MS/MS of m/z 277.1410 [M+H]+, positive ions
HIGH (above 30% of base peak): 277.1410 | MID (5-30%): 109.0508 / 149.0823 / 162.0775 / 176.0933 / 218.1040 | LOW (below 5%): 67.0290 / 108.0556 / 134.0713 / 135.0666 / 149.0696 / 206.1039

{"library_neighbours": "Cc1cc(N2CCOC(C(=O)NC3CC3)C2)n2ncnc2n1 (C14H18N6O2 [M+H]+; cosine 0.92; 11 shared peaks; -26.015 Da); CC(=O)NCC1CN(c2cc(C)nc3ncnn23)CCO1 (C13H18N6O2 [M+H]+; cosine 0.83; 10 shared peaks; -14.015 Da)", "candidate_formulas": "C12H16N6O2 (+0.9 ppm), C12H24N2OS2 (+2.6 ppm), C9H20ClF3N4 (+3.1 ppm), C17H21FS (-3.9 ppm); 10 CHNOPSFCl formulas within 5 ppm", "formula": "C12H16N6O2", "smiles": "CNC(=O)C1CN(c2cc(C)nc3ncnn23)CCO1", "instrument": "Orbitrap ID-X", "collision_energy": "stepped or merged NCE 20/45/60"}
